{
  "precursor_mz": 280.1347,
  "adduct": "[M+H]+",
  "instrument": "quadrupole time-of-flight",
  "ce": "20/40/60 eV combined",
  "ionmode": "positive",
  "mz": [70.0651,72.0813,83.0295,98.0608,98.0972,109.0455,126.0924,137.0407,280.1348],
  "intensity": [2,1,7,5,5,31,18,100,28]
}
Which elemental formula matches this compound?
C15H18FNO3
What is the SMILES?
CCN1CC(COC(=O)c2cc(C)cc(F)c2)CC1=O
